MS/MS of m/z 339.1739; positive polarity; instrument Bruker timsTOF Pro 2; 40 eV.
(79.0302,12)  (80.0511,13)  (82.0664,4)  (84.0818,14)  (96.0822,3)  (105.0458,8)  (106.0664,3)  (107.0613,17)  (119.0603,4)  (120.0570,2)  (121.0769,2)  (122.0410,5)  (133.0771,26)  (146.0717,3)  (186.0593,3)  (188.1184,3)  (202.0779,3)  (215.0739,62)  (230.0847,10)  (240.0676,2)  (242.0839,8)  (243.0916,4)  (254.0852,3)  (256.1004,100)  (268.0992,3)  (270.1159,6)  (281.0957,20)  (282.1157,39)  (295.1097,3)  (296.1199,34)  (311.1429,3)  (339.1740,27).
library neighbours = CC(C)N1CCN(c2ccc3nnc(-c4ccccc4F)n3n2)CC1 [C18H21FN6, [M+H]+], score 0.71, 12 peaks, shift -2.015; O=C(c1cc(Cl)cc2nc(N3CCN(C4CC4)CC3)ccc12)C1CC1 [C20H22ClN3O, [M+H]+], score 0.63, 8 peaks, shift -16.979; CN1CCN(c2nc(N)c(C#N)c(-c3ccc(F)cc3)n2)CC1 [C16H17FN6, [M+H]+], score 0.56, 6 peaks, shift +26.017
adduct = [M+H]+
neutral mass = 338.1655
formula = C18H19FN6
fragments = 296.1199 C15H13FN6+; 282.1157 C15H13FN5+; 281.0957 C14H10FN6+; 256.1004 C13H11FN5+; 230.0847 C11H9FN5+; 215.0739 C11H8FN4+; 84.0818 C5H10N+; 80.0511 C5H6N+
rdbe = 12
groups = tertiary amine; benzene ring; piperazine; aryl fluoride
smiles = Fc1ccccc1-c1nnc2ccc(N3CCN(C4CC4)CC3)nn12
name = 1-cyclopropyl-4-[3-(2-fluorophenyl)-[1,2,4]triazolo[4,3-b]pyridazin-6-yl]piperazine
